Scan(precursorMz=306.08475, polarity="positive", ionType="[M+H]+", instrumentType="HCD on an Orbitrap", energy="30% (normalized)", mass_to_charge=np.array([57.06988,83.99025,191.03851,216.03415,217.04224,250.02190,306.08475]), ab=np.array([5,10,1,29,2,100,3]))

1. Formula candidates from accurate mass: C13H15N5S2 (+1.9 ppm), C11H19Cl2F2NO2 (+4.5 ppm), C8H17ClFN3O6 (-5.0 ppm); 27 CHNOPSFCl formulas within 5 ppm
2. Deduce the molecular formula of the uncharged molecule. C13H15N5S2
3. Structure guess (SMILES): CC(C)(C)SCc1nnc2sc(-c3cccnc3)nn12
